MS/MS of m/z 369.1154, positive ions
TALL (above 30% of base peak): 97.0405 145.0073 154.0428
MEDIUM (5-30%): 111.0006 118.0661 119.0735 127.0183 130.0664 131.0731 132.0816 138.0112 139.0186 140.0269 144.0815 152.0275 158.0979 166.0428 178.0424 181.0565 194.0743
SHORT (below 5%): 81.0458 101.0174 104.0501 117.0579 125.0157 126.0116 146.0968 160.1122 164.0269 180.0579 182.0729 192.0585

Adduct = [M+H]+
Formula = C16H21ClN4O2S
Rdbe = 8
Groups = aniline nitrogen; sulfonamide; benzene ring; piperazine; pyrazole; aryl chloride
Smiles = Cn1nccc1S(=O)(=O)N1CCN(c2ccc(Cl)cc2)CC1(C)C
Instrument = Bruker timsTOF Pro 2
Collision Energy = 60 eV
Ccs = 180.4
